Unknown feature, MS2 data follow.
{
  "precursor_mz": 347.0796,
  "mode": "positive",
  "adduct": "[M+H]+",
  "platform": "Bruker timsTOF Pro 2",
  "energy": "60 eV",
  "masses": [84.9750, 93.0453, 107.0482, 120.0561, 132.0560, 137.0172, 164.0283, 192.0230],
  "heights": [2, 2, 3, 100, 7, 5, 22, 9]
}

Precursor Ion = C13H14F3N4O2S+
Formula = C13H13F3N4O2S
Rdbe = 8
Smiles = COC1(C(F)(F)F)CN(C(=O)c2csc(-c3cnn(C)c3)n2)C1
